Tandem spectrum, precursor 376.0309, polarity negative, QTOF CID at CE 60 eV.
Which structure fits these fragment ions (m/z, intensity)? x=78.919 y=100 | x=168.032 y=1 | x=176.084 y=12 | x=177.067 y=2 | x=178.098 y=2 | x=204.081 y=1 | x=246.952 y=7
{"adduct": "[M-H]-", "neutral_mass": "377.0375", "precursor_ion": "C16H15BrN3O3-", "fragments": "246.952 C10H4BrN2O-, 176.084 C9H10N3O-, 78.919 Br-", "diagnostic_ions": "78.919 = bromide", "formula": "C16H16BrN3O3", "rdbe": "10", "groups": "carboxylic acid; amide; benzene ring; piperidine; imidazole; aryl bromide", "smiles": "O=C(O)C1CCCCN1C(=O)c1cn(-c2ccc(Br)cc2)cn1"}
